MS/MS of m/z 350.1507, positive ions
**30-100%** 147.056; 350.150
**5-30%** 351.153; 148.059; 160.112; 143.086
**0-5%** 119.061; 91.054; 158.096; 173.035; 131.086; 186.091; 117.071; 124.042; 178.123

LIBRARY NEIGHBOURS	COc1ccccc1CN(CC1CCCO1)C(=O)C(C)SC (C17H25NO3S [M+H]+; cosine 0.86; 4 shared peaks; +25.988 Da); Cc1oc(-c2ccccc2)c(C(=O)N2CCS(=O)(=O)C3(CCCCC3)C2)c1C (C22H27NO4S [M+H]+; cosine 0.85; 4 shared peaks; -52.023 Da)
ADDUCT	[M+H]+
FORMULA	C20H19N3O3
PRECURSOR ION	C20H20N3O3+
FRAGMENTS	160.112 C11H14N+; 147.056 C8H7N2O+; 143.086 C11H11+; 119.061 C7H7N2+; 91.054 C7H7+
SMILES	O=C(c1cc(-c2ccncc2)on1)N1CCC(CO)(c2ccccc2)C1
INSTRUMENT	Bruker timsTOF Pro 2
COLLISION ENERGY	20 eV
CCS	198.9
